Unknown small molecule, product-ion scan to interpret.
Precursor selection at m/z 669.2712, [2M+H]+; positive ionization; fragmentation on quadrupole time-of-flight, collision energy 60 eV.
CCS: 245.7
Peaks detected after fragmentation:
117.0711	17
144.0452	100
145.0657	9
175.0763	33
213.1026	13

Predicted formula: C20H18N2O3. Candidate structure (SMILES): N#CCc1cccc(C(=O)N2CCCC2c2ccc3c(c2)OCO3)c1.
